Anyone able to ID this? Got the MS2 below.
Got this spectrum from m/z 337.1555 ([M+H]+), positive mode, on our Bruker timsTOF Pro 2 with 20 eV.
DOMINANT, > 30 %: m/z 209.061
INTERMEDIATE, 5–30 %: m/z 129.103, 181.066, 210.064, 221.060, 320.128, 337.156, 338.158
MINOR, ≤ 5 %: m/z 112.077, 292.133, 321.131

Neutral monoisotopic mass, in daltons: 336.1474
Report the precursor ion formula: C20H21N2O3+
Neutral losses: H3N (ammonia) to 320.128
Chemical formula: C20H20N2O3
How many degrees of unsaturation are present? 12
Present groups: amide; benzene ring; piperidine; furan
Proposed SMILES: C1CC(C(N)=O)CN(C(=O)Cc2cc3c(ccc4ccccc43)o2)C1
